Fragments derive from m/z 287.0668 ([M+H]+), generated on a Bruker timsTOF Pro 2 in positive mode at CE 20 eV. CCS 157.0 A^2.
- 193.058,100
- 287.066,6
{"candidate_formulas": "C14H16ClFOS (+0.3 ppm), C7H16ClN4O4P (-0.9 ppm), C12H12F2N2O2S (+2.7 ppm), C13H11N4O2P (-8.5 ppm); 46 CHNOPSFCl formulas within 10 ppm", "formula": "C12H12F2N2O2S", "smiles": "CCS(=O)(=O)Cc1ccn(-c2c(F)cccc2F)n1"}
